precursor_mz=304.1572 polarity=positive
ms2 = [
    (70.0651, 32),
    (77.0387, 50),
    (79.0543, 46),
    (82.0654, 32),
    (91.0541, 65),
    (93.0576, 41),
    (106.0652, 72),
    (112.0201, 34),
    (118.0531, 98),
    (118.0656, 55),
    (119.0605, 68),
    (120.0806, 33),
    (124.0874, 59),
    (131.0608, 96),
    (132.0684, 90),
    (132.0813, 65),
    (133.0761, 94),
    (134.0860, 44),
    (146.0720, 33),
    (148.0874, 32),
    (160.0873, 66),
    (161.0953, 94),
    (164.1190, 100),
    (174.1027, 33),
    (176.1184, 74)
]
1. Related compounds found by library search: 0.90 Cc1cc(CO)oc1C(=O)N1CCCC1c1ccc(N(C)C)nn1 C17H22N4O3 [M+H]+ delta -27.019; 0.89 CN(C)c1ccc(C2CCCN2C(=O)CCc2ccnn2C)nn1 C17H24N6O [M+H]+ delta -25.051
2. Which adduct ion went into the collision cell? [M+H]+
3. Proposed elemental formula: C15H18FN5O
4. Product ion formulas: 176.1184 C10H14N3+, 160.0873 C9H10N3+, 133.0761 C8H9N2+, 131.0608 C8H7N2+, 124.0874 C6H10N3+, 119.0605 C7H7N2+, 118.0656 C8H8N+, 112.0201 C5H3FNO+
5. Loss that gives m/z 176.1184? C5H5FN2O
6. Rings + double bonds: 9
7. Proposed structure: CN(C)c1ccc(C2CCCN2C(=O)c2cc(F)c[nH]2)nn1
8. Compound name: 6-[1-(4-fluoro-1H-pyrrole-2-carbonyl)pyrrolidin-2-yl]-N,N-dimethylpyridazin-3-amine
9. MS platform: Bruker timsTOF Pro 2
10. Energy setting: 60 eV
11. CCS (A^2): 170.0
